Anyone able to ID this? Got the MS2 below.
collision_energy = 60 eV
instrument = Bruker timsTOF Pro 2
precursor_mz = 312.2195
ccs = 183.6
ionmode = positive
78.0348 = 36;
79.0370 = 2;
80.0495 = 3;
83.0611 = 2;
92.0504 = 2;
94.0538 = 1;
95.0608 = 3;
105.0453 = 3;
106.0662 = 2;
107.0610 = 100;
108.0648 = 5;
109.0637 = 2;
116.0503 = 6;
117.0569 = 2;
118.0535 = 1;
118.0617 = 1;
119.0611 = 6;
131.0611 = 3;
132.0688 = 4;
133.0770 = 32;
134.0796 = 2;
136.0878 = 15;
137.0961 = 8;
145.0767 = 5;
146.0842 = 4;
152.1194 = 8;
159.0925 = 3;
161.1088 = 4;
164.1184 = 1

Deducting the [M+H]+ adduct from the precursor gives 312.2195 - 1.0073 = 311.2122 Da.
How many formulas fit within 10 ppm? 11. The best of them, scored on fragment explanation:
C15H26FN5O +0.3 ppm, 89%
C17H30ClN3 -1.9 ppm, 69%
C18H25N5 +3.9 ppm, 95%
C15H29N5S -6.9 ppm, 89%
Going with C18H25N5 here - most fragments fit it, +3.9 ppm off, RDBE 9.
Diagnostic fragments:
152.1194 C8H14N3+, loss of C10H12N2
137.0961 C7H11N3+, loss of C11H15N2
136.0878 C7H10N3+, loss of C11H16N2
133.0770 C8H9N2+, loss of C10H17N3
119.0611 C7H7N2+, loss of C11H19N3
107.0610 C6H7N2+, loss of C12H19N3
78.0348 C5H4N+, loss of C13H22N4
Here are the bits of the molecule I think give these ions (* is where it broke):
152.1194 *Nc1cc(C)nc(C(C)C)n1
133.0770 *c1cc(C)nc(C(C)C)n1
78.0348 *c1ccccn1
Structure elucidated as Cc1cc(NC2CCN(c3ccccn3)CC2)nc(C(C)C)n1; its formula is C18H25N5.
